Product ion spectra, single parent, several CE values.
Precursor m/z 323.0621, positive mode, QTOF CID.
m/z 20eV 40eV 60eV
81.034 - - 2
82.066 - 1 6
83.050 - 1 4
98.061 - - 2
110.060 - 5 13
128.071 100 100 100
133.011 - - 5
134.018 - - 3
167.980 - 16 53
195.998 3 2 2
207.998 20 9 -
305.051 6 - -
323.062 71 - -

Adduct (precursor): [M+H]+. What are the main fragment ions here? 207.998 C10H7ClNS+; 128.071 C6H10NO2+; 110.060 C6H8NO+. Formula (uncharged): C15H15ClN2O2S. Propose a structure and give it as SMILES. O=C(O)C1CCN(Cc2nc(-c3cccc(Cl)c3)cs2)C1.
